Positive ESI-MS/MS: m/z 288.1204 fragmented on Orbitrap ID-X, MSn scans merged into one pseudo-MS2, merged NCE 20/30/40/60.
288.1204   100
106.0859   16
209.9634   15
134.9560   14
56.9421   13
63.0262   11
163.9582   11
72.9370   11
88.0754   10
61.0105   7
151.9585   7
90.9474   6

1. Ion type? [M+Na]+
2. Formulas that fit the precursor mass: C14H19NO4 (-0.9 ppm), C9H20ClN5O2 (+2.4 ppm), C7H16FN7O3 (+5.0 ppm); 7 CHNOPSFCl formulas within 5 ppm
3. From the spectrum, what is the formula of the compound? C14H19NO4
4. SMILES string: c1(C(=O)NC2CCCCCC2C(=O)O)ccoc1C
